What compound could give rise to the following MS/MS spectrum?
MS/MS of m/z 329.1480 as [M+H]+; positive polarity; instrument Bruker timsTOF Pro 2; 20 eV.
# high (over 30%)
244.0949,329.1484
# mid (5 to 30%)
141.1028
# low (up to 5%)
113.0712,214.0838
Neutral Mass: 328.1399
Precursor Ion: C16H20F3N2O2+
Fragments: 244.0949 C12H13F3NO+, 141.1028 C7H13N2O+
Formula: C16H19F3N2O2
Rdbe: 7
Groups: amide, tertiary amine, benzene ring, morpholine, trifluoromethyl
Smiles: O=C(CN1CCOC(c2ccccc2C(F)(F)F)C1)NC1CC1
Name: N-cyclopropyl-2-{2-[2-(trifluoromethyl)phenyl]morpholin-4-yl}acetamide
